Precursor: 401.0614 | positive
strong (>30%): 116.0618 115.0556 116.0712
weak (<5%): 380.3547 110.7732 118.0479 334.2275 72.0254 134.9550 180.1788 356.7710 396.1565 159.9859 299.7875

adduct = [M+H]+
formula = C18H17BrN4O2
fragments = 116.0618 C9H8+, 115.0556 C9H7+
groups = amide; benzene ring; pyrazole; aryl bromide
smiles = N(C(=O)c1nc(-c2cnn(C)c2)oc1C)C1CCc2c(Br)cccc21
name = N-(4-bromo-2,3-dihydro-1H-inden-1-yl)-5-methyl-2-(1-methyl-1H-pyrazol-4-yl)-1,3-oxazole-4-carboxamide
instrument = Bruker timsTOF Pro 2
collision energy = 60 eV
ccs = 264.6
